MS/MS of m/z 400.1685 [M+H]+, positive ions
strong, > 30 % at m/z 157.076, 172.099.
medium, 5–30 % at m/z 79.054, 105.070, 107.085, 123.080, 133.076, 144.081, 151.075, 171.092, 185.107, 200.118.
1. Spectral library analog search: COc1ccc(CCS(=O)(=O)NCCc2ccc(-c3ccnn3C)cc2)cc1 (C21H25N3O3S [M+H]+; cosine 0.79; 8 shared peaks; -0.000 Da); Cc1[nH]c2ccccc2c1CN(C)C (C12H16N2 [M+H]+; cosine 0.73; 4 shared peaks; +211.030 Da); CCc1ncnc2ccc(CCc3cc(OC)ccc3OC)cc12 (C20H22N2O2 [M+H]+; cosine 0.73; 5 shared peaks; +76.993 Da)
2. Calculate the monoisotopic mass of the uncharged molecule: 399.1617
3. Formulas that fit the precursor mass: C13H29N5O5S2 (+0.5 ppm), C21H25N3O3S (-1.1 ppm), C21H22FN3O4 (+4.5 ppm); 55 CHNOPSFCl formulas within 5 ppm
4. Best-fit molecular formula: C21H25N3O3S
5. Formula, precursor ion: C21H26N3O3S+
6. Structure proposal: c1cc(CCNS(=O)(=O)c2cc(C)c(C)cc2OC)ccc1-c1ccnn1C
7. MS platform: Orbitrap ID-X
8. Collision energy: NCE 60%
